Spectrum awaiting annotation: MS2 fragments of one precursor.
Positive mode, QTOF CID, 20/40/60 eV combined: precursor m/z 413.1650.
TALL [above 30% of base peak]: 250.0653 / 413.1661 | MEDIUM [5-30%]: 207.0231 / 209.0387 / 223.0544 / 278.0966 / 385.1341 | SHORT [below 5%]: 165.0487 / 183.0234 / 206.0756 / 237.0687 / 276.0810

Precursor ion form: [M+H]+. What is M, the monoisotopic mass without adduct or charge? 412.1569. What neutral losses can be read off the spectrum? C2H4 (ethylene) to 385.1341. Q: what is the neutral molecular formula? C21H24N4O3S. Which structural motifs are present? ester, phenol, aniline nitrogen, benzene ring, piperazine, thiophene, pyrimidine. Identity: ethyl 4-[4-(4-hydroxyphenyl)piperazin-1-yl]-2,5-dimethylthieno[2,3-d]pyrimidine-6-carboxylate. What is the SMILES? CCOC(=O)c1sc2nc(C)nc(N3CCN(c4ccc(O)cc4)CC3)c2c1C.
